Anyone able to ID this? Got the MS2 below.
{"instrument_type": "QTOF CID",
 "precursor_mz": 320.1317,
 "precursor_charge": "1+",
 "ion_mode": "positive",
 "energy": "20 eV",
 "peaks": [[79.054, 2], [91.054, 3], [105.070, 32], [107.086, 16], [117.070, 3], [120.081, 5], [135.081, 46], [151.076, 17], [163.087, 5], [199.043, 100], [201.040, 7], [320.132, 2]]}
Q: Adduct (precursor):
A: [M+H]+
Q: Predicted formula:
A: C17H21NO3S
Q: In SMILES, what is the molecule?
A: C(Cc1ccccc1)NS(=O)(=O)c1ccc(OC)c(C)c1C
Q: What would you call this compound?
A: 4-methoxy-2,3-dimethyl-N-(2-phenylethyl)benzene-1-sulfonamide
